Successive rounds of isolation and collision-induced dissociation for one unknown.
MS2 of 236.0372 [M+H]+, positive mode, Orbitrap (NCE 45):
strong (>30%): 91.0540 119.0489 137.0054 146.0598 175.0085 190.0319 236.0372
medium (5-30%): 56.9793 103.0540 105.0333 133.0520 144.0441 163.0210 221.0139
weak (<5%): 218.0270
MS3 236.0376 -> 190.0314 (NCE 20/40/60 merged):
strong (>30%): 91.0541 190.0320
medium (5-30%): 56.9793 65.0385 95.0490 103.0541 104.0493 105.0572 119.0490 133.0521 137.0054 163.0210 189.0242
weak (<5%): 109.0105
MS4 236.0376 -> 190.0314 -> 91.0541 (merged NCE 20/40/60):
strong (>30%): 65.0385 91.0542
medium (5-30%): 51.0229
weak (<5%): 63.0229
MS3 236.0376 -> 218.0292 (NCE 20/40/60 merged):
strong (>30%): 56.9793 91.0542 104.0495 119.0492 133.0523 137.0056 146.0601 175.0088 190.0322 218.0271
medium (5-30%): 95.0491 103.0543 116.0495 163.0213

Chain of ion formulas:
C11H10NO3S+ -(CH2O2)-> C10H8NOS+ -(C3HNOS)-> C7H7+
Formula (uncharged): C11H9NO3S. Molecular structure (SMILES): COc1ccccc1-c1nc(C(=O)O)cs1.
